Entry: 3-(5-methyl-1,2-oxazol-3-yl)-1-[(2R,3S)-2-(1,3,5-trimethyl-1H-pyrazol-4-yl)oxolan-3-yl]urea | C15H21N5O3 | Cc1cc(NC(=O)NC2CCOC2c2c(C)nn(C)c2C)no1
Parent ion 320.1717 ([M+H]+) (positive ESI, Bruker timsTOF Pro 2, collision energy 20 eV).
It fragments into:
* 86.0600  6 C4H8NO+
* 99.0557  8 C4H7N2O+
* 111.0917  9 C6H11N2+
* 125.0348  6 C5H5N2O2+
* 178.1333  3 C10H16N3+
* 179.1182  4 C10H15N2O+
* 180.0768  3 C8H10N3O2+
* 196.1450  14 C10H18N3O+
* 204.1135  4 C11H14N3O+
* 210.0878  100 C9H12N3O3+
* 222.1241  24 C11H16N3O2+
* 302.1612  4 C15H20N5O2+
* 320.1723  13 C15H22N5O3+
Collision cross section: 177.6
